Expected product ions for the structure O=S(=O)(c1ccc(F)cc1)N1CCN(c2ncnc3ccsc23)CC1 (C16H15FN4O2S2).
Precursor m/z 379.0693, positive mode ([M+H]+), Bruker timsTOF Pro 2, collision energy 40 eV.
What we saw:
strong (>30%): 379.0703 [C16H16FN4O2S2+] 178.0437 [C8H8N3S+] 165.0362
medium (5-30%): 220.0778 219.0707 193.0675 192.0584 [C9H10N3S+] 187.0983 177.0374 164.0292 152.0284 136.0098
weak (<5%): 191.0432 176.0281 [C8H6N3S+] 150.0251
CCS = 182.4
